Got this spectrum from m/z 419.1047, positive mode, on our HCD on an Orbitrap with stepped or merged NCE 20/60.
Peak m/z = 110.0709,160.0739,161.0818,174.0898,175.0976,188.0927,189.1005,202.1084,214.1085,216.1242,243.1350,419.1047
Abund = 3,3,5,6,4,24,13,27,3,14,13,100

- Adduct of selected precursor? [M+H]+
- Which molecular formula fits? C18H19ClN6O2S
- Predicted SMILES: O=S(=O)(c1cccc(Cl)c1)N1CCN(c2cnn3c(C4CC4)nnc3c2)CC1
- So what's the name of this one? 1-(3-CHLOROBENZENESULFONYL)-4-{3-CYCLOPROPYL-[1,2,4]TRIAZOLO[4,3-B]PYRIDAZIN-7-YL}PIPERAZINE
